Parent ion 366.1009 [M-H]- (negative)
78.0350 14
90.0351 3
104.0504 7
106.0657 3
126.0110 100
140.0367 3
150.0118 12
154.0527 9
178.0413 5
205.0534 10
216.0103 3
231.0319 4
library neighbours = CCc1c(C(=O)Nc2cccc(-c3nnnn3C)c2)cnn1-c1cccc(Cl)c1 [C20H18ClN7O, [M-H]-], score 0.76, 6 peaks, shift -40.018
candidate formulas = C20H18ClN3O2 (-1.6 ppm), C10H18FN7O5S (+2.1 ppm), C17H18FNO7 (+3.9 ppm), C13H22F5NOS2 (+5.1 ppm), C16H24Cl2FNO3 (-9.7 ppm); 105 CHNOPSFCl formulas within 10 ppm
formula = C20H18ClN3O2
precursor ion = C20H17ClN3O2-
smiles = c1c(Cl)cccc1-n1ncc(C(=O)Nc2ccc3c(c2)COC3)c1CC
instrument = Bruker timsTOF Pro 2
collision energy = 60 eV
ccs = 197.0
